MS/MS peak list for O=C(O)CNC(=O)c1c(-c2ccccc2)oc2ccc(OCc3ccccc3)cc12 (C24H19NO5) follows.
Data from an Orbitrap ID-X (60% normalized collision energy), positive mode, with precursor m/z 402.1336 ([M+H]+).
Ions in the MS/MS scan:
Ion m/z;I(rel) [%];label
65.039;2.2;
82.005;2.5;
91.054;57.6;C7H7+
95.049;2.4;
105.033;14.8;C7H5O+
152.062;16.6;
165.070;4.5;C13H9+
180.057;66.8;C13H8O+
208.052;74.0;C14H8O2+
228.093;2.5;
236.047;100.0;C15H8O3+
281.096;5.2;C21H13O+
327.102;2.6;C22H15O3+
